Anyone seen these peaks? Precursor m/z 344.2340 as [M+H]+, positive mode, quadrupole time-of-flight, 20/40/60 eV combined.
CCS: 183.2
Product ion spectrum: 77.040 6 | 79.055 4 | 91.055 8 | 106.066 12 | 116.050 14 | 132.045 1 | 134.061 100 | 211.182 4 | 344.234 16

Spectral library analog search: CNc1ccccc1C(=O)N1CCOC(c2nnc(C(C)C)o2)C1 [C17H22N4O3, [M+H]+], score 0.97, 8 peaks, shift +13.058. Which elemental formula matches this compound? C20H29N3O2. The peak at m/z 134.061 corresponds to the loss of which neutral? C12H22N2O. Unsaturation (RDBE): 8. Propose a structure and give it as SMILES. CNc1ccccc1C(=O)N1CCC(NC(=O)CC2CCCC2)CC1.
